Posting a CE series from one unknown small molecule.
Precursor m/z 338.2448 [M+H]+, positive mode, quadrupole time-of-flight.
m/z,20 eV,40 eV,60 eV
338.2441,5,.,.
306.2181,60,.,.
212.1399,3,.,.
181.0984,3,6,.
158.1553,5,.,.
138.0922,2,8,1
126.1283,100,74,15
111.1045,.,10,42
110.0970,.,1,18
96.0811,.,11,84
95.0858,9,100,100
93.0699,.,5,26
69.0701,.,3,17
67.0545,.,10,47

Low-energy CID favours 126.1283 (C8H16N+), whereas high-energy CID favours 95.0858 (C7H11+).
{"fragments": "306.2181 C17H28N3O2+, 126.1283 C8H16N+, 111.1045 C7H13N+, 110.0970 C7H12N+, 96.0811 C6H10N+, 95.0858 C7H11+, 93.0699 C7H9+, 69.0701 C5H9+", "formula": "C18H31N3O3", "smiles": "COC1(C)CC(N(C)C(=O)NC(C)Cc2c(C)noc2C)C1(C)C"}
